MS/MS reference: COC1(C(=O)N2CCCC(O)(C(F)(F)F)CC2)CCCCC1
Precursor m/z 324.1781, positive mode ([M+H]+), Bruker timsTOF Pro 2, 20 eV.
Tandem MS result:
109.065 = 0.05
113.097 = 0.15
182.079 = 0.04
184.095 = 0.05
210.074 = 0.15
292.153 = 1.00
324.179 = 0.09
CCS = 167.9
